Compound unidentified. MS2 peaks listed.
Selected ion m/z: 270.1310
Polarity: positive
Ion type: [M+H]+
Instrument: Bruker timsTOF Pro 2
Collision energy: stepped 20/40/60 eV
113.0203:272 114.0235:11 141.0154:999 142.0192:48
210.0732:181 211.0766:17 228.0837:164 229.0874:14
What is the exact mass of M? 269.1227
Fragmentation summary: 228.0837 C11H12F2NO2+, 210.0732 C11H10F2NO+, 141.0154 C7H3F2O+, 113.0203 C6H3F2+
Which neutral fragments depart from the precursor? C3H6 (propene) to 228.0837
Molecular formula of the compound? C14H17F2NO2
Total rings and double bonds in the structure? 6
In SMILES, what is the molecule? CC(C)OC1CC(NC(=O)c2cccc(F)c2F)C1
